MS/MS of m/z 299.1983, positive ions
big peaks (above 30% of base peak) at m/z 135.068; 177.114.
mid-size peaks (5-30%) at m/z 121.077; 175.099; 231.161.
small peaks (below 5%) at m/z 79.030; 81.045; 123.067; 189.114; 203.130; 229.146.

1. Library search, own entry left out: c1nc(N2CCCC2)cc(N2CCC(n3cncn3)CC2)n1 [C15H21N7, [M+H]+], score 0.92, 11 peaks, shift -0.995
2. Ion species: [M+H]+
3. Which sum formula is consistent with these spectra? C16H22N6
4. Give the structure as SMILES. c1cnn(C2CCN(c3cc(N4CCCC4)ncn3)CC2)c1
5. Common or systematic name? 4-[4-(1H-pyrazol-1-yl)piperidin-1-yl]-6-(pyrrolidin-1-yl)pyrimidine
6. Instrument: Bruker timsTOF Pro 2
7. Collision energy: 60 eV
8. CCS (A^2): 175.3
